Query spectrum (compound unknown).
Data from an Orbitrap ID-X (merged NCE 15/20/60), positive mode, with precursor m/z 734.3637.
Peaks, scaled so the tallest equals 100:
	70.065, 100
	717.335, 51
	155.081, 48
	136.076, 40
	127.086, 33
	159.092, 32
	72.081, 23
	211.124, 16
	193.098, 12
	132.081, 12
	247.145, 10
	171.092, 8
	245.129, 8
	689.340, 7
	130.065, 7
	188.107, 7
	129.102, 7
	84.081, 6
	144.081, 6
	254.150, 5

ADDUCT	[M+NH4]+
NEUTRAL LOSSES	H3N (ammonia from the adduct) to 717.335
FORMULA	C36H44N8O8
SMILES	CC(C)C1NC(=O)CNC(=O)C2CCCN2C(=O)C(Cc2c[nH]c3ccccc23)NC(=O)CNC(=O)C(Cc2ccc(O)cc2)NC(=O)CNC1=O
NAME	Cyclo(glycyltryptophylprolylglycylvalylglycyltyrosyl)
